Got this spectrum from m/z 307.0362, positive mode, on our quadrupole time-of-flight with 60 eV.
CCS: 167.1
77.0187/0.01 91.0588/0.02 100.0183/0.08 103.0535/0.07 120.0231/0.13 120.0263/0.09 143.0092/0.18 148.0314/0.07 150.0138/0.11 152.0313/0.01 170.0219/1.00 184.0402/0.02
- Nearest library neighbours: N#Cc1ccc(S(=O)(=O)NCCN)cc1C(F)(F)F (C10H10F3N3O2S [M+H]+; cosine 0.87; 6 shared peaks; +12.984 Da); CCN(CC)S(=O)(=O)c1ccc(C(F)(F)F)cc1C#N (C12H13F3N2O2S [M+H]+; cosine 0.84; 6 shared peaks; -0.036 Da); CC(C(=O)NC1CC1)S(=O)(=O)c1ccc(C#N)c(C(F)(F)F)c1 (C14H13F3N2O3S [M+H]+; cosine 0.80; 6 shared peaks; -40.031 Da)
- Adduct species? [M+H]+
- Formulas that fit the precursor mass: C7H15ClN2O7S (+0.2 ppm), C11H9F3N2O3S (+1.1 ppm), C8H10F4N2O4S (-2.7 ppm), C8H11Cl2F3N4O (+8.9 ppm), C7H11ClF3N4O2P (+9.5 ppm); 85 CHNOPSFCl formulas within 10 ppm
- Provide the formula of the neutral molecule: C11H9F3N2O3S
- DBE: 7
- Proposed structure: CNC(=O)CS(=O)(=O)c1ccc(C#N)c(C(F)(F)F)c1
